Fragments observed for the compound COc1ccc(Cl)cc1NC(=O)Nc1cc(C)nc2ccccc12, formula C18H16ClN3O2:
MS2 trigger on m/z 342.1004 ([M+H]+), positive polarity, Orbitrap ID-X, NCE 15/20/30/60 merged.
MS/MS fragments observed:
"159.0917","100" [C10H11N2+] "185.0711","39" [C11H9N2O+] "342.1006","35" [C18H17ClN3O2+]
